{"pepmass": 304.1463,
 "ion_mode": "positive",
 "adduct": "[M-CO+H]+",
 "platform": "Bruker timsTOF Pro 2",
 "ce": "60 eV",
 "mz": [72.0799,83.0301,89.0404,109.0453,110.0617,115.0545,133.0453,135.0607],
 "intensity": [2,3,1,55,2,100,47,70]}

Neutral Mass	331.1354
Precursor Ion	C16H22N3OS+
Fragments	115.0545 C9H7+
Formula	C17H21N3O2S
Rdbe	9
Groups	primary amine, secondary amine, sulfonamide, benzene ring
Smiles	c1ccc2c(c1)C(NCCc1ccc(S(N)(=O)=O)cc1)CC2N
